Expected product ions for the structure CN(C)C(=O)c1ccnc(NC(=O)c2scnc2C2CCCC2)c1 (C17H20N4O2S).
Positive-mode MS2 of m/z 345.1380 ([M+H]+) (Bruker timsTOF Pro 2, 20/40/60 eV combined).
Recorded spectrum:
m/z:
345.1389,180.0482,162.0376,154.0690,135.0268,118.0656,91.0549,192.0773,327.1281,136.0230,149.0715,152.0531,98.0071,125.0425,102.0470,130.0655
Relative intensity:
1.000,0.395,0.386,0.381,0.158,0.127,0.122,0.099,0.088,0.079,0.057,0.055,0.055,0.036,0.032,0.030
Ion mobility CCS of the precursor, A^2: 189.9
